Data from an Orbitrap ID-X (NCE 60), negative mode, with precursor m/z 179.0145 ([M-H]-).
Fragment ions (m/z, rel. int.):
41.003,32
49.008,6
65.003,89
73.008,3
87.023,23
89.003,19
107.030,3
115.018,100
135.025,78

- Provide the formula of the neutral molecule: C9H5FO3
- Peak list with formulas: 135.025 C8H4FO-, 115.018 C8H3O-, 107.030 C7H4F-, 87.023 C7H3-
- Index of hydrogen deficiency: 7
- Give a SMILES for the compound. O=C(O)c1cc2cccc(F)c2o1
